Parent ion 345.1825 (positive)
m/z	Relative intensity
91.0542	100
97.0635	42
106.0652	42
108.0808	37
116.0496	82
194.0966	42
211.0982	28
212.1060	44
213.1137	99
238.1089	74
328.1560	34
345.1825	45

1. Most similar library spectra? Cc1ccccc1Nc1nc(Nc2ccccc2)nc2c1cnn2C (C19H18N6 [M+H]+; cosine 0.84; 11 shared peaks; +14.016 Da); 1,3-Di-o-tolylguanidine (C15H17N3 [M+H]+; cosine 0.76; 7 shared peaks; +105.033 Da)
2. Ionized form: [M+H]+
3. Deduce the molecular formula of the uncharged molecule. C20H20N6
4. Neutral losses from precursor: H3N (ammonia) to 328.1560
5. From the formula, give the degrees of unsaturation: 14
6. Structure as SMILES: c1(Nc2nc(Nc3ccc(C)cc3)nc3c2cnn3C)ccccc1C
7. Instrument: Orbitrap ID-X
8. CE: NCE 60%
